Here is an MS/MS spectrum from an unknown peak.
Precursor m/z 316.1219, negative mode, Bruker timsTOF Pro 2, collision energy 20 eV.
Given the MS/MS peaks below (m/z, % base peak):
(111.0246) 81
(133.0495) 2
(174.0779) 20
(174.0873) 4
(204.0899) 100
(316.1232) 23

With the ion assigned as [M-H]-, the free molecule has mass 316.1219 + 1.0073 = 317.1292.
42 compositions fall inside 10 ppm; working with C15H16FN5O2 (+1.2 ppm; RDBE 10).
Sub-formulas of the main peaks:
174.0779 C8H8N5-, loss of C7H7FO2
111.0246 C9H3-, loss of C6H12FN5O2
Best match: 1-(3-fluorophenoxy)-3-({5-methyl-[1,2,4]triazolo[1,5-a]pyrimidin-7-yl}amino)propan-2-ol (C15H16FN5O2), SMILES O(CC(O)CNc1cc(C)nc2ncnn12)c1cccc(F)c1
